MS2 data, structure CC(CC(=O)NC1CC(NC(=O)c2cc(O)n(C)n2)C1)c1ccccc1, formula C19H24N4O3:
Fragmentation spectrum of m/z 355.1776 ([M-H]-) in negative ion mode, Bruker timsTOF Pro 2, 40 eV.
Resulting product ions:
strong (>30%): 97.041 140.046 162.092
medium (5-30%): 65.999 82.017 123.056 166.060 192.078 355.176
weak (<5%): 108.031 109.041 144.083 145.065 163.102 209.104
